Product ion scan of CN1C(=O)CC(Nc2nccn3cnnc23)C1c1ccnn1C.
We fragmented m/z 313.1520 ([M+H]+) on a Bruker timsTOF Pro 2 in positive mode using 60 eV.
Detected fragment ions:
  80.0498	33 = C5H6N+
  82.0401	76
  92.0492	36 = C6H6N+
  94.0653	54
  95.0607	39 = C5H7N2+
  105.0451	31 = C6H5N2+
  109.0515	62
  119.0610	100 = C7H7N2+
  121.0758	62 = C7H9N2+
  136.0622	70 = C5H6N5+
  150.1028	36 = C8H12N3+
  163.0748	36
Ion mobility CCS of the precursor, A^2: 170.3
